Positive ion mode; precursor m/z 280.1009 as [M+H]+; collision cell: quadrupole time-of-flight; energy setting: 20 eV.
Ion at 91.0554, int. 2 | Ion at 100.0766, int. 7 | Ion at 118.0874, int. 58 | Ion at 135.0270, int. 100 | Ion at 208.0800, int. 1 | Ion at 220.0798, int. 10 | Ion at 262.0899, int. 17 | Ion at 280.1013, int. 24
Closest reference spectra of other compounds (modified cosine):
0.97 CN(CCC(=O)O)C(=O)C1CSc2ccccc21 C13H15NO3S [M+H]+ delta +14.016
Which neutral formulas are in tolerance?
C11H18FNO4S (-1.6 ppm), C14H17NO3S (+2.5 ppm), C12H19F2NS2 (+3.3 ppm), C8H17ClF3N3O2 (-9.0 ppm); 24 CHNOPSFCl formulas within 10 ppm
Best-fit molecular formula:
C14H17NO3S
SMILES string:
CCN(CCC(=O)O)C(=O)C1CSc2ccccc21
